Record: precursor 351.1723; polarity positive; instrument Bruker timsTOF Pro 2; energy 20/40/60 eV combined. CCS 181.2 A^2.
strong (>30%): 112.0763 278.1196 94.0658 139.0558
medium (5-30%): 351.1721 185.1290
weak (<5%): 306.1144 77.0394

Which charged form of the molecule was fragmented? [M+H]+
Mass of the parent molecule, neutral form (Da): 350.1642
Which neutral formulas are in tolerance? C13H26F4N2O2S (-0.3 ppm), C18H23FN2O4 (+2.4 ppm), C15H28Cl2N4O (+2.9 ppm); 55 CHNOPSFCl formulas within 10 ppm
Formula: C18H23FN2O4
Peak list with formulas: 306.1144 C16H17FNO4+, 278.1196 C15H17FNO3+, 185.1290 C9H17N2O2+, 139.0558 C8H8FO+, 112.0763 C6H10NO+
Precursor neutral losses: C2H7N (dimethylamine or ethylamine) to 306.1144
Predicted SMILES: COc1ccc(CC(=O)N2C(C(=O)N(C)C)CC3OCCC32)cc1F
What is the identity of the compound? (3aS,6aS)-4-[2-(3-fluoro-4-methoxyphenyl)acetyl]-N,N-dimethyl-hexahydro-2H-furo[3,2-b]pyrrole-5-carboxamide
